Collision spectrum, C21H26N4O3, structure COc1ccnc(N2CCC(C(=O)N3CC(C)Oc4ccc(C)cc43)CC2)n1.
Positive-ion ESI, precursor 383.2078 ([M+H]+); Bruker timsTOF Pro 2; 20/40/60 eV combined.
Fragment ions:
m/z        Int.       ion
383.2087   1.00       C21H27N4O3+
220.1093   0.87       C11H14N3O2+
202.0992   0.03       C11H12N3O+
192.1143   0.64       C10H14N3O+
191.1054   0.03
190.0986   0.05       C10H12N3O+
176.0829   0.05       C9H10N3O+
164.0843   0.25
138.0670   0.57       C6H8N3O+
109.0403   0.18       C5H5N2O+
